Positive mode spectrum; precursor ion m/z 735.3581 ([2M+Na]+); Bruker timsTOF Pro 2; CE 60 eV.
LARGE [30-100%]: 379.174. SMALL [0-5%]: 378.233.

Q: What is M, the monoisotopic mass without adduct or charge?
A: 356.1848
Q: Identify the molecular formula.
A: C19H24N4O3
Q: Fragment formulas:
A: 379.174 C19H24N4NaO3+
